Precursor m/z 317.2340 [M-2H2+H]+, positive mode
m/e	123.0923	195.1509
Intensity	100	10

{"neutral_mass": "320.2576", "formula": "C18H32N4O", "smiles": "Cc1nn(C)c(C)c1CNCC1(N2CCCCC2)CCOCC1", "name": "{[4-(piperidin-1-yl)oxan-4-yl]methyl}[(1,3,5-trimethyl-1H-pyrazol-4-yl)methyl]amine", "instrument": "Bruker timsTOF Pro 2", "collision_energy": "40 eV", "ccs": "176.3"}
